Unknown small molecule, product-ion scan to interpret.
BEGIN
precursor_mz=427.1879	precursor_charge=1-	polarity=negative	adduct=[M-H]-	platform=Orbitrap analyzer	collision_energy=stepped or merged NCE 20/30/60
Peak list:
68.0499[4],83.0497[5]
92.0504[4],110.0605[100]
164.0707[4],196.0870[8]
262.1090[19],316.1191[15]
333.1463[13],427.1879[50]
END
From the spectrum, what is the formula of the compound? C24H24N6O2. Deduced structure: Cc1ccc(CNC(=O)CCc2nnc3c4cc(-c5ccc(C)c(C)c5)nn4ccn23)o1.
